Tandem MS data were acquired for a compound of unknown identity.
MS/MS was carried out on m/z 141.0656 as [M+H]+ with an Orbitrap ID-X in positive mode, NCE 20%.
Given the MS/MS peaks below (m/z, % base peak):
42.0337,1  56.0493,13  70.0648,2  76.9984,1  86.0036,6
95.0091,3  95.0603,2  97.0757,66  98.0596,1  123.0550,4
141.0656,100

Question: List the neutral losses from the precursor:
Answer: H2O (water) to 123.0550, CO2 (carbon dioxide) to 97.0757
Question: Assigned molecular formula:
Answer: C6H8N2O2
Question: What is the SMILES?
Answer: c1nn(C)c(C)c1C(=O)O
